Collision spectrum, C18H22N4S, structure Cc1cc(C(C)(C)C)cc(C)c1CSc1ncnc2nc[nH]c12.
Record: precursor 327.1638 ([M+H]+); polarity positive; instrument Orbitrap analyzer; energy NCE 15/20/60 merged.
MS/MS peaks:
strong (>30%): 175.1480 [C13H19+]
medium (5-30%): 133.1010 327.1636 [C18H23N4S+] 160.1246 [C12H16+] 119.0853 [C9H11+] 147.1167 [C11H15+] 145.1011 [C11H13+]
weak (<5%): 55.0540 [C4H7+]
